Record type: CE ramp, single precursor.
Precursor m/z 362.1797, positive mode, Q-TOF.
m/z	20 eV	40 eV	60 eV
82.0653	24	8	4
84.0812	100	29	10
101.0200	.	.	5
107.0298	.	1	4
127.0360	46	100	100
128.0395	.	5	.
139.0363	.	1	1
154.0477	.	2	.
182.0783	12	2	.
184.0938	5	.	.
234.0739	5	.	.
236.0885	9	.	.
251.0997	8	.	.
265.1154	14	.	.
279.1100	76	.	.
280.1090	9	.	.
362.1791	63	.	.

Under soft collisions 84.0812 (C5H10N+) leads; under hard collisions 127.0360 (C7H5F2+) leads.
1. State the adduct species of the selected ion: [M+H]+
2. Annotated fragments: 182.0783 C10H10F2N+; 127.0360 C7H5F2+; 84.0812 C5H10N+; 82.0653 C5H8N+
3. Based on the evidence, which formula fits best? C18H21F2N5O
4. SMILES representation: O=C(c1cn(C2CCNCC2)nn1)N(Cc1ccc(F)cc1F)C1CC1
